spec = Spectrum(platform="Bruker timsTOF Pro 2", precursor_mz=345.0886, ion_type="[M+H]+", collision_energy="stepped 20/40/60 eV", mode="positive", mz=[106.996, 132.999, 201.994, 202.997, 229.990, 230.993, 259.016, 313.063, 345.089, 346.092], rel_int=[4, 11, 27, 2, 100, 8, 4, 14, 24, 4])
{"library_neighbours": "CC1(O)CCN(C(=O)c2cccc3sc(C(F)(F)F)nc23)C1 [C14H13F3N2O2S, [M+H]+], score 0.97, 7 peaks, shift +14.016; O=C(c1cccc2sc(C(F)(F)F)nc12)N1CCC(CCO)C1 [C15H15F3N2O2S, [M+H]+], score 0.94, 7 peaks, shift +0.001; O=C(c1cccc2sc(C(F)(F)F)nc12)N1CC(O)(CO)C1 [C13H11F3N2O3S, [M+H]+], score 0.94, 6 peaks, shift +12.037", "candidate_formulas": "C15H15F3N2O2S (+2.0 ppm), C15H18FO6P (-3.4 ppm), C12H22ClO7P (+6.3 ppm), C11H19Cl2F5N2 (-9.4 ppm); 112 CHNOPSFCl formulas within 10 ppm", "formula": "C15H15F3N2O2S", "fragments": "313.063 C14H12F3N2OS+; 259.016 C10H6F3N2OS+; 229.990 C9H3F3NOS+; 201.994 C8H3F3NS+", "smiles": "COC1CCCN(C(=O)c2cccc3sc(C(F)(F)F)nc23)C1", "name": "4-(3-methoxypiperidine-1-carbonyl)-2-(trifluoromethyl)-1,3-benzothiazole"}
